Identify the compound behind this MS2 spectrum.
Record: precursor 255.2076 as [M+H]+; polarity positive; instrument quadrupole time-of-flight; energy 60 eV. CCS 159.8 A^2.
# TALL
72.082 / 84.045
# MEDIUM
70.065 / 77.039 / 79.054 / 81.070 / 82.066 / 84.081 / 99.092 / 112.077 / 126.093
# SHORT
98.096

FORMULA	C14H26N2O2
SMILES	N1(C(C)C)CCC(N(C)CC2CCCOC2)C1=O
